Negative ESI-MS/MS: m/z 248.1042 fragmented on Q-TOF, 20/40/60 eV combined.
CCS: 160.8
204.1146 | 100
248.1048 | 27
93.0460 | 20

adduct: [M-H]-
formula: C12H15N3O3
fragments: 204.1146 C11H14N3O-; 93.0460 C5H5N2-
rdbe: 7
smiles: C(=O)(O)C1CCCN(C(=O)c2cnc(C)cn2)C1
